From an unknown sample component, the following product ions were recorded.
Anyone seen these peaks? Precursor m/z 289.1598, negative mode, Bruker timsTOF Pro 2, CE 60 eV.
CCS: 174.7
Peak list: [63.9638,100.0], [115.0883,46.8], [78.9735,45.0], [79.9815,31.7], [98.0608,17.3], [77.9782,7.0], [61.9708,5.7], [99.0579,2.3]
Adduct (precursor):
[M-H]-
Precursor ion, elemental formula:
C13H25N2O3S-
Major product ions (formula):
115.0883 C5H11N2O-, 98.0608 C5H8NO-, 79.9815 H2NO2S-, 78.9735 HNO2S-, 77.9782 CH2O2S-, 63.9638 O2S-, 61.9708 NOS-
State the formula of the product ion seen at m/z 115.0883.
C5H11N2O-
What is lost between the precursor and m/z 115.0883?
C8H14O2S
Determine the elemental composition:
C13H26N2O3S
Substructures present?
amide; sulfonamide
Canonical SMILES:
CCNC(=O)C(C)NS(=O)(=O)CCC1CCCCC1
